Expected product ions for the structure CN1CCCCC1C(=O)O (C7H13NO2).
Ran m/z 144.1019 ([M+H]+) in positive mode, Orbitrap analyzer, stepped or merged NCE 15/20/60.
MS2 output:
42.034,10 68.049,2 70.065,44 98.096,85 144.102,100
